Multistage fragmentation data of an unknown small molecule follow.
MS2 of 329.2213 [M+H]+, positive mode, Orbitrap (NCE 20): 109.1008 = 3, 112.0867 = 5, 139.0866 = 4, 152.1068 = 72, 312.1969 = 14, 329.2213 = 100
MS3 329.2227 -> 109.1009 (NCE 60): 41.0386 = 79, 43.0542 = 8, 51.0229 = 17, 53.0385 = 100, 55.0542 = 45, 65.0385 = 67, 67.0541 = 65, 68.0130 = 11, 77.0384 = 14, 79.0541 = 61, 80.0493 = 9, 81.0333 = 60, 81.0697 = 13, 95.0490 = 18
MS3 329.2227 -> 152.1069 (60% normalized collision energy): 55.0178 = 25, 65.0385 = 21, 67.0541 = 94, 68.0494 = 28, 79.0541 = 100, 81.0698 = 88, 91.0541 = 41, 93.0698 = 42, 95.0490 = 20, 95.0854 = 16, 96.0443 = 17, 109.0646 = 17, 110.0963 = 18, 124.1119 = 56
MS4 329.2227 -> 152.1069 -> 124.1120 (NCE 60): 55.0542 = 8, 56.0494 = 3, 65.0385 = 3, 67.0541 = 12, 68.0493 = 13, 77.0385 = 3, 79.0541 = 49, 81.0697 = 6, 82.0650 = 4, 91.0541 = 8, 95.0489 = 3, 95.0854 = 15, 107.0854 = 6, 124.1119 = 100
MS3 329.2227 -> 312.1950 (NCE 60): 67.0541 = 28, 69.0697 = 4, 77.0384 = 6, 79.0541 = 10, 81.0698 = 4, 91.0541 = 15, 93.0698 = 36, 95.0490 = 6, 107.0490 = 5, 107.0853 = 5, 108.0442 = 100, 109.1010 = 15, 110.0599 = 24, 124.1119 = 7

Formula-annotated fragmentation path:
C20H29N2O2+ -(C12H16N2O2)-> C8H13+
C20H29N2O2+ -(C11H15NO)-> C9H14NO+ -(CO)-> C8H14N+
C20H29N2O2+ -(H3N)-> C20H26NO2+
Elemental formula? C20H28N2O2
Proposed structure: O=C(CC1CC2CCC(C1)N2)Nc1ccc(OC2CCCC2)cc1
